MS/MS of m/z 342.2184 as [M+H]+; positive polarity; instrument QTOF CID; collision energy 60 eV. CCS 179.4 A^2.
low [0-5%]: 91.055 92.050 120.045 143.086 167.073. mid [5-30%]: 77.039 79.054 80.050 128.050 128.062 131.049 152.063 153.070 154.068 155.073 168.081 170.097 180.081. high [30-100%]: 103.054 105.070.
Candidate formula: C20H27N3O2. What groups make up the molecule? amide, alcohol, tertiary amine, benzene ring, piperazine. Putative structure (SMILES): CC(O)CN1CCN(C(=O)c2cccn2CCc2ccccc2)CC1.
